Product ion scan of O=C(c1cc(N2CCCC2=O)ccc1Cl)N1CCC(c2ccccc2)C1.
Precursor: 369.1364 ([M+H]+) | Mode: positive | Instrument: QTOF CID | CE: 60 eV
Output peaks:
91.054:42 130.066:26 131.073:22 138.011:24 166.006:37 194.038:100 222.033:37
